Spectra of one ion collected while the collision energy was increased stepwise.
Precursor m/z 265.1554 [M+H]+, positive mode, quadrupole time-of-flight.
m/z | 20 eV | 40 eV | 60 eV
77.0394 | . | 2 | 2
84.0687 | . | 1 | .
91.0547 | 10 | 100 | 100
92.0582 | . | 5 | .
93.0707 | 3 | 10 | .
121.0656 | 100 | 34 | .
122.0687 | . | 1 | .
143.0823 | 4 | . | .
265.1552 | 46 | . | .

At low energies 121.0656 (C8H9O+) dominates the spectrum; 91.0547 (C7H7+) does so at high energies.
Anyone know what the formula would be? C14H20N2O3
Structure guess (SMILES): COc1ccccc1CN1CCN(CC(=O)O)CC1
